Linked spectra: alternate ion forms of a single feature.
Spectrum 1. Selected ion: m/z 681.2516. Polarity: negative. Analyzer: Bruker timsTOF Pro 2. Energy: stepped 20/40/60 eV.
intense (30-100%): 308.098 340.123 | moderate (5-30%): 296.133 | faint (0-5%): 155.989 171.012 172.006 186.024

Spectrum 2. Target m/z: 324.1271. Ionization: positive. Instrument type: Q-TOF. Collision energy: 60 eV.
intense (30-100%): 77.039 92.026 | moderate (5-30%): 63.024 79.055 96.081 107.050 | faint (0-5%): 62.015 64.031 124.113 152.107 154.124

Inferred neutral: 341.1294 from 681.2516 as [2M-H]-; 341.1304 from 324.1271 as [M+H-H2O]+
{"formula": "C16H23NO5S", "fragments": "from the [2M-H]- precursor, 340.123 C16H22NO5S-, 296.133 C15H22NO3S-", "smiles": "COc1cccc(S(=O)(=O)N2CCCCC2CCCC(=O)O)c1"}
